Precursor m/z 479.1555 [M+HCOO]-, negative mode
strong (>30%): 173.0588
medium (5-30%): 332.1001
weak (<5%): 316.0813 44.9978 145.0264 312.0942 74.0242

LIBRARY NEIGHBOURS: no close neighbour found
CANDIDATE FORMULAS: C21H21F3N4O3 (+1.7 ppm), C27H22N4S (+1.8 ppm), C23H27FO5S (+2.2 ppm), C13H25F3N6O5S (+3.2 ppm), C15H31O12P (+4.6 ppm); 103 CHNOPSFCl formulas within 5 ppm
FORMULA: C21H21F3N4O3
SMILES: Cc1nc2ccc(NCc3cccc(C(F)(F)F)c3)cc2n(CCNC(=O)CO)c1=O
INSTRUMENT: Orbitrap ID-X
COLLISION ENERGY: NCE 60%
